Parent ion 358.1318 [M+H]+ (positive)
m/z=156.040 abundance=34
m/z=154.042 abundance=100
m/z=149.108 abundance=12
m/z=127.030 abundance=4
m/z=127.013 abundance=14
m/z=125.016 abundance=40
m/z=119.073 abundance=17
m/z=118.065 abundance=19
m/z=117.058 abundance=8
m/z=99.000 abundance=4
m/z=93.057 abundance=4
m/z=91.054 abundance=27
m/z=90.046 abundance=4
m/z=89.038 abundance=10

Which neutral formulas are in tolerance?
C19H20ClN3O2 (+0.3 ppm), C17H24FNO2S2 (+3.6 ppm), C13H22ClF2N3O4 (-6.1 ppm); 72 CHNOPSFCl formulas within 10 ppm
Identify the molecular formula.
C19H20ClN3O2
Parent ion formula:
C19H21ClN3O2+
Identify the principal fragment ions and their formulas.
154.042 C8H9ClN+, 125.016 C7H6Cl+, 91.054 C7H7+
Structural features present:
amide, lactam, aniline nitrogen, benzene ring, aryl chloride
SMILES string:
Cc1cc(Cl)ccc1NCC(=O)N1c2ccccc2NC(=O)C1(C)C
Which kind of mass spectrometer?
Bruker timsTOF Pro 2
Which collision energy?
60 eV
CCS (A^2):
187.2
